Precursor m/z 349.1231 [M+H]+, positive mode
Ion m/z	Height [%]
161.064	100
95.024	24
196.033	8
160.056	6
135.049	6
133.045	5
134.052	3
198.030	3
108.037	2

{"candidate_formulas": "C11H26Cl2N4O2S (+1.4 ppm), C17H18ClFN4O (+1.5 ppm), C13H26ClFO5S (-4.4 ppm), C17H23ClF2OS (+9.2 ppm), C15H20N6S2 (-9.4 ppm); 93 CHNOPSFCl formulas within 10 ppm", "formula": "C17H18ClFN4O", "precursor_ion": "C17H19ClFN4O+", "fragments": "196.033 C10H8ClFN+; 161.064 C10H8FN+; 160.056 C10H7FN+; 135.049 C8H6FN+; 133.045 C9H6F+; 95.024 C4H3N2O+", "smiles": "c1c(Cl)c(F)cc2[nH]cc(CCNC(=O)c3ccnn3CCC)c12", "instrument": "Bruker timsTOF Pro 2", "collision_energy": "60 eV", "ccs": "174.7"}
